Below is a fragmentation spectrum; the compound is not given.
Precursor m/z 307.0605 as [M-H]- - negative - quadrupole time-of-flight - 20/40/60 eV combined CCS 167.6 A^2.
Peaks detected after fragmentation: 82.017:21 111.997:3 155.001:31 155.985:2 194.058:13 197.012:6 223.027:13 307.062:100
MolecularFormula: C13H13ClN4O3. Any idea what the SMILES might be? O=C(NC1COCC1Oc1cn[nH]c1)c1cncc(Cl)c1. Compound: 5-chloro-N-[(3S,4S)-4-(1H-pyrazol-4-yloxy)oxolan-3-yl]pyridine-3-carboxamide.
